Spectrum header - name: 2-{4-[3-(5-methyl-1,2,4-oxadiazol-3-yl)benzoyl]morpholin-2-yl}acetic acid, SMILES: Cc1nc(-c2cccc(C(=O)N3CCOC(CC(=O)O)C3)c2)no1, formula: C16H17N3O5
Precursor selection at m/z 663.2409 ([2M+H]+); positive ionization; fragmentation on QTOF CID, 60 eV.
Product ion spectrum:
strong (>30%): 187.0500 [C10H7N2O2+]
medium (5-30%): 236.0320 218.1287 [C12H16N3O+] 117.0451 [C7H5N2+] 110.0591 [C6H8NO+]
